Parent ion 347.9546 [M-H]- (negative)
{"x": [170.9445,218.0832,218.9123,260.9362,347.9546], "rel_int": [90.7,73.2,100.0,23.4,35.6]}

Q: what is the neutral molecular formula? C11H12BrNO5S
Looking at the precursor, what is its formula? C11H11BrNO5S-
Q: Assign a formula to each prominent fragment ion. 218.9123 C6H4BrO2S-
What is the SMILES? O=C(O)C1COCCN1S(=O)(=O)c1cccc(Br)c1
Instrument: Bruker timsTOF Pro 2
Collision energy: 20 eV
CCS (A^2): 186.0
